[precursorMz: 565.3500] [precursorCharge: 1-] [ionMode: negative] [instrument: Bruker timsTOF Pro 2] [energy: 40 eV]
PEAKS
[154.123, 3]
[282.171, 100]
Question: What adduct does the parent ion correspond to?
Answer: [2M-H]-
Question: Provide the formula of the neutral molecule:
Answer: C15H25NO4
Question: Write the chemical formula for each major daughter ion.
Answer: 282.171 C15H24NO4-
Question: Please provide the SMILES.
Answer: O=C(CCCC1CCCC1)N1CCC(O)(C(=O)O)CC1
